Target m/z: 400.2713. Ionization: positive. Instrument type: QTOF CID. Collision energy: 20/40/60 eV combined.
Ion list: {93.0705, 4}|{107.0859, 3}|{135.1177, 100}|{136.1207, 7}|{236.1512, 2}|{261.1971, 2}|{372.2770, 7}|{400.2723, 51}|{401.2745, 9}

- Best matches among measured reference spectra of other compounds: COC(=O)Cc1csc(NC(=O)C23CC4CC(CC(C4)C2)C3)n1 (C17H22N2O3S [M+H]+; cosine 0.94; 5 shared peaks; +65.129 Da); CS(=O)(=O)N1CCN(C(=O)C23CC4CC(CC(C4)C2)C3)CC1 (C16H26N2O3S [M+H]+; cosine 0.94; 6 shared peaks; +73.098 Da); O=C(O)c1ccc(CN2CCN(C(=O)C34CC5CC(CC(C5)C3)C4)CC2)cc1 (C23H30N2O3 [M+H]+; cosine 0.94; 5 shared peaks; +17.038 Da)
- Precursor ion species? [M+H]+
- So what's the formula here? C22H33N5O2
- The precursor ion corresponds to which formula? C22H34N5O2+
- Which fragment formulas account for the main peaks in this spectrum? 372.2770 C21H34N5O+, 135.1177 C10H15+, 107.0859 C8H11+, 93.0705 C7H9+
- Annotation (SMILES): Cc1cc(NC(=O)CN2CCN(C(=O)C34CC5CC(CC(C5)C3)C4)CC2)n(C)n1
